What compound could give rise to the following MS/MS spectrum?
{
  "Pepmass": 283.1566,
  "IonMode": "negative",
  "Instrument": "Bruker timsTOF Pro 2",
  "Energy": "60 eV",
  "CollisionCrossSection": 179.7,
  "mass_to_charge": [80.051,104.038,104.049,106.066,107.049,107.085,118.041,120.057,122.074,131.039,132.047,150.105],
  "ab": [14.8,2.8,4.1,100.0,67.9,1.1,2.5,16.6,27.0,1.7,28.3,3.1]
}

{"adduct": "[M-H]-", "neutral_mass": "284.1637", "precursor_ion": "C16H19N4O-", "fragments": "132.047 C8H6NO-, 122.074 C6H8N3-, 106.066 C7H8N-", "formula": "C16H20N4O", "rdbe": "9", "groups": "amide; pyridine; pyrazole", "smiles": "Cc1ccc(CC(=O)Nc2cc(C3CCC3)nn2C)cn1"}
